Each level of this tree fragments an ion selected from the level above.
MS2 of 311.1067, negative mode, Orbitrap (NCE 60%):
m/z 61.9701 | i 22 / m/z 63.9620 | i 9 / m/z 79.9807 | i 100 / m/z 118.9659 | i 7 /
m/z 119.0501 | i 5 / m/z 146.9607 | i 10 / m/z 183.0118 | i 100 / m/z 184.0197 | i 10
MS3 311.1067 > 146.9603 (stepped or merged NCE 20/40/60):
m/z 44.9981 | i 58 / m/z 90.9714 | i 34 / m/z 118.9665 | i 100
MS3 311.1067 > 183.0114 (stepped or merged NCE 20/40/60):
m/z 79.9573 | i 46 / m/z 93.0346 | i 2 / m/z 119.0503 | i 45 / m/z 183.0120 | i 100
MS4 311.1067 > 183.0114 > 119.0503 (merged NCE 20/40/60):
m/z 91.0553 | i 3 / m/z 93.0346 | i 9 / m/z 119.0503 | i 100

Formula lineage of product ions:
C14H19N2O4S- -(C6H12N2O)-> C8H7O3S-
Precursor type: [M-H]-
Give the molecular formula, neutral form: C14H20N2O4S
Translate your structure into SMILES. Cc1cc(S(N)(=O)=O)cc(C(=O)NCC2CCCO2)c1C
